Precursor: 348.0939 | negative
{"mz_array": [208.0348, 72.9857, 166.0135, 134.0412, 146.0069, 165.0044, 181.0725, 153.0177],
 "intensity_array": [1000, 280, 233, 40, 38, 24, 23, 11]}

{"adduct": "[M-H]-", "formula": "C15H16FN5O2S", "fragments": "208.0348 C9H7FN3S-", "smiles": "N1(C)CC(NC(=O)Nc2nnc(Cc3cccc(F)c3)s2)CC1=O", "instrument": "Bruker timsTOF Pro 2", "collision_energy": "40 eV", "ccs": "200.5"}
